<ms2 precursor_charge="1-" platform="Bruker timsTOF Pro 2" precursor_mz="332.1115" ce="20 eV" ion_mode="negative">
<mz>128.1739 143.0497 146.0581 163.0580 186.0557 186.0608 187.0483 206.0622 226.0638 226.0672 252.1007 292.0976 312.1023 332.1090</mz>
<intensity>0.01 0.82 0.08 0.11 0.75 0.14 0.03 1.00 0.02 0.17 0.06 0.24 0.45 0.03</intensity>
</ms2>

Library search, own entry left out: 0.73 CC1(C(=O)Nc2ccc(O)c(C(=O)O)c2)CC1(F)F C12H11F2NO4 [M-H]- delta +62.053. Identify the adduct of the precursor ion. [M-H]-. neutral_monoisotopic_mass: 333.1176. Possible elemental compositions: C10H24NO9P (-0.3 ppm), C13H23N3O3S2 (+2.1 ppm), C18H17F2NO3 (+3.4 ppm), C11H25FNO5PS (+3.8 ppm), C13H26ClF2NS2 (+7.4 ppm); 62 CHNOPSFCl formulas within 10 ppm. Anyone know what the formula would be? C18H17F2NO3. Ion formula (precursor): C18H16F2NO3-. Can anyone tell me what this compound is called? rac-(2R,3R)-2-(difluoromethyl)-N-[(4-hydroxyphenyl)methyl]-3,4-dihydro-2H-1-benzopyran-3-carboxamide. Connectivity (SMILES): c12ccccc1OC(C(F)F)C(C(=O)NCc1ccc(O)cc1)C2.
